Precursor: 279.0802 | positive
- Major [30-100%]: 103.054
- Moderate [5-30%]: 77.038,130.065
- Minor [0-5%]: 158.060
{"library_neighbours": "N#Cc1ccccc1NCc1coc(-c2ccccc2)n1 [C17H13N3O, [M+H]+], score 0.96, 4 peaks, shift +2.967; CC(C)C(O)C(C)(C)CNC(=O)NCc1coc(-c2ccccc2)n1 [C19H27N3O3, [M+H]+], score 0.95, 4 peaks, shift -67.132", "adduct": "[M+H]+", "formula": "C13H14N2O3S", "fragments": "130.065 C9H8N+; 77.038 C6H5+", "diagnostic_ions": "77.038 = phenyl", "smiles": "c1oc(-c2ccccc2)nc1CN1CCCS1(=O)=O", "instrument": "Bruker timsTOF Pro 2", "collision_energy": "40 eV", "ccs": "157.4"}
